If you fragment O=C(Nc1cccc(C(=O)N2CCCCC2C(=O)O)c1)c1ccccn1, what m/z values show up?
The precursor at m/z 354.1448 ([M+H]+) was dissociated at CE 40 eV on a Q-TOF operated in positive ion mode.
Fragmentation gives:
| m/z | rel. int. |
|---|---|
| 78.0341 | 39 |
| 106.0292 | 50 |
| 115.0549 | 35 |
| 142.0658 | 217 |
| 169.0768 | 66 |
| 170.0606 | 634 |
| 197.0714 | 225 |
| 225.0660 | 999 |
Ion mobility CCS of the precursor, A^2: 186.8
